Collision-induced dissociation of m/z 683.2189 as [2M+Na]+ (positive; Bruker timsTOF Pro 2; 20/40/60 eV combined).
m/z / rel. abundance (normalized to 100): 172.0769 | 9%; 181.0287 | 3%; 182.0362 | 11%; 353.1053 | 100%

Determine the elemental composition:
C16H18N4O2S
Annotate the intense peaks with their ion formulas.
182.0362 C5H9N3NaOS+
SMILES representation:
c1ccc(-c2cnc(C(C)Sc3nncn3CCOC)o2)cc1
